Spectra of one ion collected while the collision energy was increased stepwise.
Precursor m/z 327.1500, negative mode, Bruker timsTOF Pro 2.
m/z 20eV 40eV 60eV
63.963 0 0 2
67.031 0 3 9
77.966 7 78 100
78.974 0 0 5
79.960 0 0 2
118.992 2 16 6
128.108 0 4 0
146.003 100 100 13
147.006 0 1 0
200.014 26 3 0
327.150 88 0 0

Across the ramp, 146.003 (C3H4N3O2S-) is the base peak at the low end and 77.966 (NO2S-) at the high end.
adduct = [M-H]-
fragments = 200.014 C6H6N3O3S-; 146.003 C3H4N3O2S-; 77.966 NO2S-
formula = C14H24N4O3S
smiles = CC(C)CCN(C(=O)CCn1cc(S(N)(=O)=O)cn1)C1CC1
